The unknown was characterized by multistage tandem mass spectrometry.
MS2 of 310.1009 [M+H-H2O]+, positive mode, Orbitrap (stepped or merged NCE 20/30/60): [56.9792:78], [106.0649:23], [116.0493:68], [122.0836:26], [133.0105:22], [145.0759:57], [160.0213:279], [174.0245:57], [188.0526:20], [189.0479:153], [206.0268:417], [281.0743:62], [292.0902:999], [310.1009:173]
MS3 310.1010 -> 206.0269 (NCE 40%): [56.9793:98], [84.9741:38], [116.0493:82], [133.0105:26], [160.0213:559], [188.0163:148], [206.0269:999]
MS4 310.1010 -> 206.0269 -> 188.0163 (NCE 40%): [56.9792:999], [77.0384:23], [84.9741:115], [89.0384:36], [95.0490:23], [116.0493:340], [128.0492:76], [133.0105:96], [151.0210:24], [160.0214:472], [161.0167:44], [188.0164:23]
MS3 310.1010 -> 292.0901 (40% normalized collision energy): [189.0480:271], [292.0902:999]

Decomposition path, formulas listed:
C17H16N3OS+ -(H2O)-> C17H14N3S+
{"formula": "C17H17N3O2S", "smiles": "Cn1cccc1C(O)CNC(=O)c1csc(-c2ccccc2)n1"}
